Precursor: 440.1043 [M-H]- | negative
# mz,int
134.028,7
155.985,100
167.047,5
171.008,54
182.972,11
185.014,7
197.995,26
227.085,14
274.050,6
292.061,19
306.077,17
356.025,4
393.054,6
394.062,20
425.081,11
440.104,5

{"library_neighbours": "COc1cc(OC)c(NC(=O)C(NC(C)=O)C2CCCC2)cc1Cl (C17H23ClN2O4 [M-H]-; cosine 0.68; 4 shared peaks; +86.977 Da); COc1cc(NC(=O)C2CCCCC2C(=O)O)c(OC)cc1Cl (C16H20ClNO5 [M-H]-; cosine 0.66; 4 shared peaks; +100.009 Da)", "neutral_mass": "441.1125", "formula": "C19H24ClN3O5S", "fragments": "425.081 C18H20ClN3O5S-, 394.062 C17H17ClN3O4S-, 227.085 C10H15N2O2S-, 197.995 C8H5ClNO3-, 134.028 C4H8NO2S-", "name": "N-(5-CHLORO-2,4-DIMETHOXYPHENYL)-3,5-DIMETHYL-4-(PYRROLIDINE-1-SULFONYL)-1H-PYRROLE-2-CARBOXAMIDE", "smiles": "COc1cc(OC)c(NC(=O)c2[nH]c(C)c(S(=O)(=O)N3CCCC3)c2C)cc1Cl", "instrument": "Orbitrap ID-X", "collision_energy": "45% (normalized)"}
